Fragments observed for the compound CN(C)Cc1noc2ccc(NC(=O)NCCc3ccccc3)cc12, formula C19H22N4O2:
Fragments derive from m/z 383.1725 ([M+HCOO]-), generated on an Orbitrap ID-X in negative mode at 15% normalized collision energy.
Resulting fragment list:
30-100% | 279.1004 / 337.1661 [C19H21N4O2-]
5-30% | 44.9977 / 132.0325 [C7H4N2O-]
0-5% | 190.0975 [C10H12N3O-] / 383.1719
